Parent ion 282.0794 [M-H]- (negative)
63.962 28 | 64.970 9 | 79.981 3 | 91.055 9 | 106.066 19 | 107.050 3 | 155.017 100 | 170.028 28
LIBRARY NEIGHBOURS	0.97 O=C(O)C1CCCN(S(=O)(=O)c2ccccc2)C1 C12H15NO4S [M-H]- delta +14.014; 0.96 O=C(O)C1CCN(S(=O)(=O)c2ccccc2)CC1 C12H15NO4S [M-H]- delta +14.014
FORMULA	C13H17NO4S
FRAGMENTS	170.028 C7H8NO2S-, 155.017 C7H7O2S-, 63.962 O2S-
RDBE	6
SMILES	C1C(C(=O)O)CCCN1S(=O)(=O)c1ccc(C)cc1
INSTRUMENT	Orbitrap ID-X
COLLISION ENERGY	NCE 60
